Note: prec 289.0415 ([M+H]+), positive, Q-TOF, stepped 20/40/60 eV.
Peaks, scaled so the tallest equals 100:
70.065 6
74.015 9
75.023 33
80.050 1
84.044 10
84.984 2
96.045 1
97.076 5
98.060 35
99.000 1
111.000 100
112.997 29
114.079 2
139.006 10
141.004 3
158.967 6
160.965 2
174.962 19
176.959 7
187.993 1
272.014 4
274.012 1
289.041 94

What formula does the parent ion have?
C11H14ClN2O3S+
Fragment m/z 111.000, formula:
C6H4Cl+
Formula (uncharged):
C11H13ClN2O3S
In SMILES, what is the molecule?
c1cccc(S(=O)(=O)NCC2CCC(=O)N2)c1Cl
